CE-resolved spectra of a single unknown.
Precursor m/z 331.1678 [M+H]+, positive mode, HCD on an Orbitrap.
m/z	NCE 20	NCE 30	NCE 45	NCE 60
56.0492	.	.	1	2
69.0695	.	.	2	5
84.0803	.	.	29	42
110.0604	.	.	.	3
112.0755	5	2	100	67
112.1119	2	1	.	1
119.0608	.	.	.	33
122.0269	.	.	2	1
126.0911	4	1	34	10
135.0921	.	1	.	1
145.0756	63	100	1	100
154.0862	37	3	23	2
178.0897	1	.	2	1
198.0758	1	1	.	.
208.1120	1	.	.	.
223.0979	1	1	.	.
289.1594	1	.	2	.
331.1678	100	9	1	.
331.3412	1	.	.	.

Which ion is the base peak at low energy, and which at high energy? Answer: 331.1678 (C15H27N2O4S+) and 145.0756 (C9H9N2+), respectively.
Main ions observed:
154.0862 C8H12NO2+; 145.0756 C9H9N2+; 126.0911 C7H12NO+; 119.0608 C7H7N2+; 112.0755 C6H10NO+
MolecularFormula:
C15H26N2O4S
Enter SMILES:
S1(=O)(=O)CCN(C(=O)C2CCCN(C(C)=O)C2)CCC1(C)C
